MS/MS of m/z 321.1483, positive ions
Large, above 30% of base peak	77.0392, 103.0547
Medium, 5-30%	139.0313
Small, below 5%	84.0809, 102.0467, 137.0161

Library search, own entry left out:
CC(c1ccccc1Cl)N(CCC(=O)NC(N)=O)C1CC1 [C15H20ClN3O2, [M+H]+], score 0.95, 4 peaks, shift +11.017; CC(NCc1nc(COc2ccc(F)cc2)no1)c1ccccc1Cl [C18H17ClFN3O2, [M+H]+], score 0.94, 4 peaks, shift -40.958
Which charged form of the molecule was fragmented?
[M+H]+
Which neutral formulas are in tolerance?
C8H23Cl2FN8 (+1.1 ppm), C16H21ClN4O (+2.0 ppm), C10H22F2N2O7 (+4.7 ppm), C11H23F3N2O3S (+9.0 ppm); 44 CHNOPSFCl formulas within 10 ppm
Anyone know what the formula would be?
C16H21ClN4O
Notable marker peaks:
77.0392 = phenyl
Propose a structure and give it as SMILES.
OCc1cn(C2CCCN(CCc3ccc(Cl)cc3)C2)nn1
Which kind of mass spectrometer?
Bruker timsTOF Pro 2
Collision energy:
60 eV
Collision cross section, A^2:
173.6
